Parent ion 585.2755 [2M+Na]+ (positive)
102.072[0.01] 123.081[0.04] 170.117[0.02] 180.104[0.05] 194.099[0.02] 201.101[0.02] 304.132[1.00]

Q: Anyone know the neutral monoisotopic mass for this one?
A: 281.1427
Q: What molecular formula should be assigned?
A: C15H20FNO3
Q: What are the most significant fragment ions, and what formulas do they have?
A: 304.132 C15H20FNNaO3+; 123.081 C8H11O+
Q: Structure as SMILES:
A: COC(C)C(=O)N1CCCC1COc1ccc(F)cc1
Q: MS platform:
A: Bruker timsTOF Pro 2
Q: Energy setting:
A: 60 eV
Q: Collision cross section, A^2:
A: 234.1
